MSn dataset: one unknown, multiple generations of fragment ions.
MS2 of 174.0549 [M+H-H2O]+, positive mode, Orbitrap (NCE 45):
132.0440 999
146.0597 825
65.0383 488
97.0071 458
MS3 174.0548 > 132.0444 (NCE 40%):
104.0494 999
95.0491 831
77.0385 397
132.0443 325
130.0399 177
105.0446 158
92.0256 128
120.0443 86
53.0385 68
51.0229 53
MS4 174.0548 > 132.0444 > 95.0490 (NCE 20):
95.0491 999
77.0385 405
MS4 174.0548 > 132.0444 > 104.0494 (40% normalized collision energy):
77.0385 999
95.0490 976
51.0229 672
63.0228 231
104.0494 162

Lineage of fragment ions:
C10H8NO2+ -(C2H2O)-> C8H6NO+ -(CO)-> C7H6N+
{"formula": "C10H9NO3", "smiles": "O=C(O)CCc1nc2ccccc2o1"}
